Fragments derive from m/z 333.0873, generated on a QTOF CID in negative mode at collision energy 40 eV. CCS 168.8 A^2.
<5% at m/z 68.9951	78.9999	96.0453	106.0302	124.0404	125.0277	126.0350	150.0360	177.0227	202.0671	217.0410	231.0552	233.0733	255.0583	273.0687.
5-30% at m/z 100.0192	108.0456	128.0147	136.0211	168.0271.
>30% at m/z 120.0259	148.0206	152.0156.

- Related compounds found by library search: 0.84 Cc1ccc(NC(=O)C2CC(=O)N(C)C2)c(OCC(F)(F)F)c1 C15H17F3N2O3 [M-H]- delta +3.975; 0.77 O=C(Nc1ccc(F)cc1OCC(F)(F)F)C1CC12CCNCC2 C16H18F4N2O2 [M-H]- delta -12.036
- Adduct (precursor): [M-H]-
- Monoisotopic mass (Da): 334.0941
- Predicted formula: C14H14F4N2O3
- Determine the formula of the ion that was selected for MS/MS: C14H13F4N2O3-
- What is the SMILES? O=C1CCCC(C(=O)Nc2ccc(F)cc2OCC(F)(F)F)N1
